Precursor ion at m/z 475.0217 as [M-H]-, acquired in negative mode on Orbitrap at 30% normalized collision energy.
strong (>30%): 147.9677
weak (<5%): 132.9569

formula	C16H14F6N2O4S2
precursor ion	C16H13F6N2O4S2-
smiles	O=S(=O)(NC(c1ccccc1)C(NS(=O)(=O)C(F)(F)F)c1ccccc1)C(F)(F)F
